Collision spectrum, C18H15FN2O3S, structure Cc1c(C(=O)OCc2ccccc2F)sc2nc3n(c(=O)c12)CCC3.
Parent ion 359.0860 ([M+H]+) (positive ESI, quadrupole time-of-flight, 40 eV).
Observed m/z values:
109.0458 377
138.0018 30
162.0797 23
173.0716 102
178.0204 340
205.0442 110
206.0514 819
250.0410 105
251.0491 284
315.0971 121
359.0865 999
Collision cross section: 187.7
